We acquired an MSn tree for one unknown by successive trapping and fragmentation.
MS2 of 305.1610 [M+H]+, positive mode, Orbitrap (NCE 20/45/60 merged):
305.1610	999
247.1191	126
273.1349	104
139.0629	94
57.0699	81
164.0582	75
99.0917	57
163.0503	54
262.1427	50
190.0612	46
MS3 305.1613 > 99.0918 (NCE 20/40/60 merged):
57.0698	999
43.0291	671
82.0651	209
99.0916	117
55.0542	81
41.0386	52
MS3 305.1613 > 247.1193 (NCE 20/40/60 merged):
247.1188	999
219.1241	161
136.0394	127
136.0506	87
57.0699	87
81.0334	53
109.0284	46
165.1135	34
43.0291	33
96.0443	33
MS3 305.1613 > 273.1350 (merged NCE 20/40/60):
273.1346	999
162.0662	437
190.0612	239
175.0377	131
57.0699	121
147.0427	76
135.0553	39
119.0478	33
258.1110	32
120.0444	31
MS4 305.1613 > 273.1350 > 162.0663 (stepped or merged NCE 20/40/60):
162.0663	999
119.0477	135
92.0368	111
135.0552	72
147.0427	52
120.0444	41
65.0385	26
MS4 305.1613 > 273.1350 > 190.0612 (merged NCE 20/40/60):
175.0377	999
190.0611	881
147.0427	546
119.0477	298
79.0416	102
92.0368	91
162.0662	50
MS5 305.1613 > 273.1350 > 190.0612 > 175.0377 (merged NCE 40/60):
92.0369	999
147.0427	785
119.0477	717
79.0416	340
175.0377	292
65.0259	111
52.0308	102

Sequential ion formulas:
C15H21N4O3+ -(C3H6O)-> C12H15N4O2+
C15H21N4O3+ -(CH4O)-> C14H17N4O2+
FORMULA: C15H20N4O3
SMILES: COc1ccc(OC)c(Nc2nc(=O)c(C(C)(C)C)n[nH]2)c1
